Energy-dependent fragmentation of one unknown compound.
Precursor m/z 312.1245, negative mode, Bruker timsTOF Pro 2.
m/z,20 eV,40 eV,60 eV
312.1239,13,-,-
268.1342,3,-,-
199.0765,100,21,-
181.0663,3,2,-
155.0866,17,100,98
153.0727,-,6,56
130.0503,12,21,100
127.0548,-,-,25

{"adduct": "[M-H]-", "fragments": "155.0866 C12H11-; 130.0503 C5H8NO3-; 127.0548 C10H7-", "formula": "C18H19NO4", "smiles": "O=C(O)C1COCCN1C(=O)CCc1ccc2ccccc2c1"}
